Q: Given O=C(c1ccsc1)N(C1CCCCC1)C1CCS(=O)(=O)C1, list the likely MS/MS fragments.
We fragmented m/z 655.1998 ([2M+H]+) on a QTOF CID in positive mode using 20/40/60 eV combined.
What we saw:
<peaks>
    83.088;3
    110.990;50 = C5H3OS+
    246.026;32 = C9H12NO3S2+
    328.105;100 = C15H22NO3S2+
</peaks>
